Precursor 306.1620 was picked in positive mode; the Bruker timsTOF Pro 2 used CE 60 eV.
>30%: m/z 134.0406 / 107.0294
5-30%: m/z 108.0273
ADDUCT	[M+H]+
FORMULA	C16H20FN3O2
FRAGMENTS	134.0406 C8H5FN+; 107.0294 C7H4F+
SMILES	CNC(=O)C1(COC)CCCN1Cc1ccc(F)c(C#N)c1
